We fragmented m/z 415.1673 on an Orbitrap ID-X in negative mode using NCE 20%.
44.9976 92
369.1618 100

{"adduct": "[M+HCOO]-", "neutral_mass": "370.1693", "formula": "C21H23FN2O3", "fragments": "369.1618 C21H22FN2O3-, 44.9976 CHO2-", "smiles": "CC(c1ccccc1F)N1CCC(C(=O)Nc2ccc3c(c2)OCO3)CC1"}
